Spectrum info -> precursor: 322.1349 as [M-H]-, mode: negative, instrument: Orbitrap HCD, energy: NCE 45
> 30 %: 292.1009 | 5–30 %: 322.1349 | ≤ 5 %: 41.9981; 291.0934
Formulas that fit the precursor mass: C12H15F2N9 (+1.0 ppm), C11H19F6N3O (-3.3 ppm), C19H18FN3O (-3.8 ppm); 17 CHNOPSFCl formulas within 5 ppm
MolecularFormula: C19H18FN3O
Identify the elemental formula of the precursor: C19H17FN3O-
Characteristic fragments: 41.9981 = cyanate
How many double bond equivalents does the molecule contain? 12
Compound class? Organoheterocyclic compounds > Indoles and derivatives > Indoles
SMILES: CNCc1ccc(-c2[nH]c3cc(F)cc4c3c2CCNC4=O)cc1
Q: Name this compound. Rucaparib
